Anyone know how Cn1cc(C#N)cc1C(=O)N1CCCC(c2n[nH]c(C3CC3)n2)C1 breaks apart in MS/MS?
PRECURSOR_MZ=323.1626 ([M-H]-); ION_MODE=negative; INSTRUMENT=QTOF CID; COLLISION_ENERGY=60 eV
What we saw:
mid-size peaks (5-30%): 90.0206,108.0562,160.0877,162.1036,174.1037,189.1131,191.1310. big peaks (>30%): 91.0293,103.0291,105.0451,121.0637,122.0711,134.0727,147.0798.
